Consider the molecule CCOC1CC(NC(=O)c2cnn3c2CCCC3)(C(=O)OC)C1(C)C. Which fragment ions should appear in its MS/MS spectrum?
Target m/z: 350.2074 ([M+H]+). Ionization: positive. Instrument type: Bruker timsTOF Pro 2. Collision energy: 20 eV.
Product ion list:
mz:149.0718 ab:1000 | mz:250.1194 ab:25 | mz:290.1873 ab:96 | mz:318.1818 ab:72 | mz:350.2080 ab:430
